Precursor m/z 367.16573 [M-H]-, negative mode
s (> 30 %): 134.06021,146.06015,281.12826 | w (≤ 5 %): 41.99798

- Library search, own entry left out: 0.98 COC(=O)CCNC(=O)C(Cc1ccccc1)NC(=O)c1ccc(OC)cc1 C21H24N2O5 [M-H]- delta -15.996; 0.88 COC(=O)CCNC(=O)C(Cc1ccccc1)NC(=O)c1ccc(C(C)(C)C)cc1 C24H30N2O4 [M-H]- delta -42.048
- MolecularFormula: C21H24N2O4
- The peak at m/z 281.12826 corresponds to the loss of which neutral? C4H6O2
- Any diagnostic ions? 41.99798 = cyanate
- Can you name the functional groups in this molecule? ester, amide, methoxy, benzene ring
- In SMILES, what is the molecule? C(=O)(NCCC(=O)OC)C(Cc1ccccc1)NC(=O)c1ccc(C)cc1
- MS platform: Orbitrap ID-X
- Collision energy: NCE 20
